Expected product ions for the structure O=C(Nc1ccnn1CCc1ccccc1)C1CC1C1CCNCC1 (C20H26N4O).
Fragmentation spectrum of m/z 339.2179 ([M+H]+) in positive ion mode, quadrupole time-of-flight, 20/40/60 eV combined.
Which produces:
ABUNDANT (>30%) | 339.2181 [C20H27N4O+] / 152.1077 [C9H14NO+] / 105.0708 [C8H9+]
LESS ABUNDANT (5-30%) | 188.1192 [C11H14N3+] / 79.0546 [C6H7+] / 77.0387 [C6H5+] / 310.1916 [C19H24N3O+] / 103.0548 [C8H7+] / 84.0446 [C4H6NO+] / 108.0810 [C7H10N+] / 96.0819 [C6H10N+]
LOW ABUNDANCE (<5%) | 82.0652 [C5H8N+] / 84.0555 [C3H6N3+] / 110.0971 [C7H12N+] / 246.1487 [C13H18N4O+] / 124.0762 [C7H10NO+]
CCS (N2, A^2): 181.1
